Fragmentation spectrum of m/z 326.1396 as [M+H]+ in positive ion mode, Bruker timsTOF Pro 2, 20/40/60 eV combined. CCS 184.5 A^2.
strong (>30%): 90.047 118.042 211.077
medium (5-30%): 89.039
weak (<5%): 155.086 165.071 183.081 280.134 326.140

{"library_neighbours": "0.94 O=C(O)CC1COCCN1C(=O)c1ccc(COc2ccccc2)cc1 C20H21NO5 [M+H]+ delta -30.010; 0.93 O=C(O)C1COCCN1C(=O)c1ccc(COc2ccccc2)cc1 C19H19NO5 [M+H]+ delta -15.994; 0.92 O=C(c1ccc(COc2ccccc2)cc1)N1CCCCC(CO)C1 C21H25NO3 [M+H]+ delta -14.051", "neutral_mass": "325.1314", "formula": "C19H19NO4", "precursor_ion": "C19H20NO4+", "fragments": "211.077 C14H11O2+, 183.081 C13H11O+, 118.042 C8H6O+, 90.047 C7H6+, 89.039 C7H5+", "smiles": "O=C(O)C1CCCN1C(=O)c1ccc(COc2ccccc2)cc1"}
